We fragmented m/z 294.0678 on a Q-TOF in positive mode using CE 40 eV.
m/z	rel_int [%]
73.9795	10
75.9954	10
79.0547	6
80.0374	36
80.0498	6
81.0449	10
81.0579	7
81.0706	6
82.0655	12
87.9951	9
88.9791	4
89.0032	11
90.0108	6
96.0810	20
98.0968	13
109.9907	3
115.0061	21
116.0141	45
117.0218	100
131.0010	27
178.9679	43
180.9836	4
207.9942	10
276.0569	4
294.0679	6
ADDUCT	[M+H]+
FORMULA	C10H16ClN3O3S
FRAGMENTS	178.9679 C4H4ClN2O2S+; 117.0218 C4H6ClN2+; 80.0374 C4H4N2+
GROUPS	alcohol, sulfonamide, pyrrolidine, pyrazole, aryl chloride
SMILES	Cn1ncc(Cl)c1S(=O)(=O)N1CC(O)C(C)(C)C1
